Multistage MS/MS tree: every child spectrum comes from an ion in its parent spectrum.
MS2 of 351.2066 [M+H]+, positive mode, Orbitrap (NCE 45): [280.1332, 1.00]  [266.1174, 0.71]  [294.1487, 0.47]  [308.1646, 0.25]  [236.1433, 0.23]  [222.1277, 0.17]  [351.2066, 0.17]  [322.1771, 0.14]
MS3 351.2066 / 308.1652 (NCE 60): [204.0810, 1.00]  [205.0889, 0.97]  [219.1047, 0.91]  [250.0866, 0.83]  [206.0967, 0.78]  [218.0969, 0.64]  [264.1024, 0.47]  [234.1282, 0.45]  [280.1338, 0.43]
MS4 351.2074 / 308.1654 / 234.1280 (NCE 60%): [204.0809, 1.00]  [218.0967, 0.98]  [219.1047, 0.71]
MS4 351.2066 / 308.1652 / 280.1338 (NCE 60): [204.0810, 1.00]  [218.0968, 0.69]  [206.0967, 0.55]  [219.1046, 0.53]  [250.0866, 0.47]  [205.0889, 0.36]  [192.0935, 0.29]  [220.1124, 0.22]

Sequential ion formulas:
C22H27N2O2+, minus C2H5N gives C20H22NO2+, minus C3H6O2 gives C17H16N+
C22H27N2O2+, minus C2H5N gives C20H22NO2+, minus C2H4 gives C18H18NO2+
1. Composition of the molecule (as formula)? C22H26N2O2
2. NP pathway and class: Alkaloids; Tryptophan alkaloids; Aspidosperma type
3. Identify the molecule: vinpocetine
4. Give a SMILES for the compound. CCOC(=O)C1=CC2(CC)CCCN3CCc4c(n1c1ccccc41)C32
5. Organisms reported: Catharanthus roseus
